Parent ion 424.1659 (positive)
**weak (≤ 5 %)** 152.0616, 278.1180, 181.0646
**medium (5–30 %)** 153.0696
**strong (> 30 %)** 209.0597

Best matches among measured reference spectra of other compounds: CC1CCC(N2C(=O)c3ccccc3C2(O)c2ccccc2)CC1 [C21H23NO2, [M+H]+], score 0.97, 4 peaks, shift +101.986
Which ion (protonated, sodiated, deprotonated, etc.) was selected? [M+H]+
Identify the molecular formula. C26H21N3O3
Elemental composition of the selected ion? C26H22N3O3+
MS2 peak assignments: 209.0597 C14H9O2+, 153.0696 C12H9+, 152.0616 C12H8+
What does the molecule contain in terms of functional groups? amide; ketone; benzene ring; pyrrolidine
Output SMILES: O=C(c1ccccc1)c1ccccc1C(=O)N1CCC(Oc2cnc3ccccc3n2)C1
Which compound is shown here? 2-{[1-(2-benzoylbenzoyl)pyrrolidin-3-yl]oxy}quinoxaline
MS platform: Orbitrap ID-X
Energy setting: NCE 60
